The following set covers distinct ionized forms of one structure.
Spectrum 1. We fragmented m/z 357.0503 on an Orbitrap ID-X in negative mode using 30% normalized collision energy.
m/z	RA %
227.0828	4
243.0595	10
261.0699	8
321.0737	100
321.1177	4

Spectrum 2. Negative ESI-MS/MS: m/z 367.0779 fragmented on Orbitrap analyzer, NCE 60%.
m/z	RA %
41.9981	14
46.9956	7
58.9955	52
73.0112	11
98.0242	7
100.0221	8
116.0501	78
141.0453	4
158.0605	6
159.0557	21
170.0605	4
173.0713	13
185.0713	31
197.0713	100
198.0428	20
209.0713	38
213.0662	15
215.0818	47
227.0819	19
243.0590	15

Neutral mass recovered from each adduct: 322.0809 from 357.0503 as [M+Cl]-, 322.0797 from 367.0779 as [M+HCOO]-.
Neutral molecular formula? C15H18N2O2S2. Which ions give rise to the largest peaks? from the [M+HCOO]- precursor, 215.0818 C12H11N2O2-, 209.0713 C13H9N2O-, 197.0713 C12H9N2O-, 116.0501 C8H6N-, 58.9955 C2H3S-. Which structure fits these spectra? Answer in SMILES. O=C(NCC1(O)CSCCSC1)c1cc2ccccc2[nH]1.
